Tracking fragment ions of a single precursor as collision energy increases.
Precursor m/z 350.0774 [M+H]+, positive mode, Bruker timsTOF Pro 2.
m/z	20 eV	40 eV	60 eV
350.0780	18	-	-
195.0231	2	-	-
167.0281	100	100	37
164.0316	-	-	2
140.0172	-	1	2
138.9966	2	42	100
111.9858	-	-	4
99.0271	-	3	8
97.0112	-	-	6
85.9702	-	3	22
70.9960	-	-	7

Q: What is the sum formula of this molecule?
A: C16H13F2N3O2S
Q: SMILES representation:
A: O=C(Nc1nc(C2CC2)cs1)C(=O)N1CCc2c(F)cc(F)cc21
